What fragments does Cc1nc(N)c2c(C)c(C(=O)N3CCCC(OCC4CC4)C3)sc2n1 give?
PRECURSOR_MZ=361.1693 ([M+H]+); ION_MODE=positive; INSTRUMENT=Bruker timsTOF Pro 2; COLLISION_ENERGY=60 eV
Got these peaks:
(137.017,100),
(178.044,47),
(206.039,34),
(165.012,21),
(110.006,13),
(163.033,6),
(180.059,3),
(93.045,2),
(161.018,2),
(189.012,2),
(193.067,2)
Ion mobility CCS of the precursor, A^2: 190.6
